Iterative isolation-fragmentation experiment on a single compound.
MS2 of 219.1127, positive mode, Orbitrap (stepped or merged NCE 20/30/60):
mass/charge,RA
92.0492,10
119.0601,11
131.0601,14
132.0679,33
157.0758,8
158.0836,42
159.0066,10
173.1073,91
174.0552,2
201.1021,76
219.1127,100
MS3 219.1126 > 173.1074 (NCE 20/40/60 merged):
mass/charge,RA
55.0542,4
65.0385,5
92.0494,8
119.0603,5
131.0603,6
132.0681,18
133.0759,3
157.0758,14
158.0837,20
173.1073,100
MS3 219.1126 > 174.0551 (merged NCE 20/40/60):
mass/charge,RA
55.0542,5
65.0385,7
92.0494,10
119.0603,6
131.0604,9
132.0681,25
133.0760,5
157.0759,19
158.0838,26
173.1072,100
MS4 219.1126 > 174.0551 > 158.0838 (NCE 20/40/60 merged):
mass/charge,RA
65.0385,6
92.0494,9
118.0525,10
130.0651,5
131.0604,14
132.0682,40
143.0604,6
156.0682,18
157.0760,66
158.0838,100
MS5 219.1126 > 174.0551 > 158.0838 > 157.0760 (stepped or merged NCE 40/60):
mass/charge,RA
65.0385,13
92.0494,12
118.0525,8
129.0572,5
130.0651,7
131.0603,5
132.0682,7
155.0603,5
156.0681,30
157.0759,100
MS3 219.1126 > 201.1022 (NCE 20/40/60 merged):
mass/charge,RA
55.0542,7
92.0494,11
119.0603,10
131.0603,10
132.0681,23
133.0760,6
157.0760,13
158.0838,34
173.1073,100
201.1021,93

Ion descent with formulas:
C12H15N2O2+ -(CH2O2)-> C11H13N2+
C12H15N2O2+ -(C2H7N)-> C10H8NO2+
C12H15N2O2+ -(H2O)-> C12H13N2O+
Which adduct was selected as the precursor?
[M+H]+
Assigned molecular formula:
C12H14N2O2
Identify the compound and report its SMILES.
CC(C)(Cc1nc2ccccc2[nH]1)C(=O)O
Molecule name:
3-(1H-1,3-benzodiazol-2-yl)-2,2-dimethylpropanoic acid
